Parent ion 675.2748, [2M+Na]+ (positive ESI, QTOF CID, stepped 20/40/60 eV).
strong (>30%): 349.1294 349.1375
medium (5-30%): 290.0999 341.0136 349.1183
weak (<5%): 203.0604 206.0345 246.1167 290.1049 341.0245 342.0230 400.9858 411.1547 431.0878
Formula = C16H20F2N2O3
Groups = amide; alcohol; benzene ring; piperidine; aryl fluoride
Smiles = NC(=O)CC1(O)CCCN(C(=O)CCc2ccc(F)cc2F)C1
